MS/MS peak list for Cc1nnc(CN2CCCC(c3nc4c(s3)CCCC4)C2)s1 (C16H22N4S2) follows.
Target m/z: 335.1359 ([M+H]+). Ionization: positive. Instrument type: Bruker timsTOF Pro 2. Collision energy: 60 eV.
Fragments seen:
strong (>30%): 166.069 [C9H12NS+]
medium (5-30%): 96.081 [C6H10N+] 138.038 [C7H8NS+] 152.053 [C8H10NS+] 192.084 [C11H14NS+] 235.127 [C13H19N2S+]
weak (<5%): 79.055 [C6H7+] 82.066 [C5H8N+] 113.042 140.053 [C7H10NS+] 164.053 [C9H10NS+] 177.061 [C10H11NS+] 178.069 [C10H12NS+] 190.069 [C11H12NS+] 206.101 [C12H16NS+] 207.096 [C11H15N2S+]
CCS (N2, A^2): 176.4
